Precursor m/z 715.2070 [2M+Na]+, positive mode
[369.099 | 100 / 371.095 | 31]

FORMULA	C18H19ClN2O3
RDBE	10
INSTRUMENT	Bruker timsTOF Pro 2
COLLISION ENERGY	40 eV
CCS	264.8
